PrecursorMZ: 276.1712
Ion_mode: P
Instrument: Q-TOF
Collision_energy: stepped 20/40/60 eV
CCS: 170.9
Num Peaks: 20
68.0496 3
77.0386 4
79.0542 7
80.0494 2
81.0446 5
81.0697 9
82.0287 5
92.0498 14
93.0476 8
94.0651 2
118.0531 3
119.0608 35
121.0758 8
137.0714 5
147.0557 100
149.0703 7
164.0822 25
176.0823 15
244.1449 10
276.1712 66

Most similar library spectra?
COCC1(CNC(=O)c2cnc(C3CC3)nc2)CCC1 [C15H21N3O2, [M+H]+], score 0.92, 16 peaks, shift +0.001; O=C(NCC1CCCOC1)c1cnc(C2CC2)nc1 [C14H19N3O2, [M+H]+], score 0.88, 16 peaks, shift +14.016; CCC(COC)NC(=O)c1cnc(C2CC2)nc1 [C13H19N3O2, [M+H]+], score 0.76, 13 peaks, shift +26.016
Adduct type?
[M+H]+
Neutral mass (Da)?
275.1634
Which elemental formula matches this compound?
C15H21N3O2
Sum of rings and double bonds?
7
Proposed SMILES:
COCC1(CCNC(=O)c2cnc(C3CC3)nc2)CC1
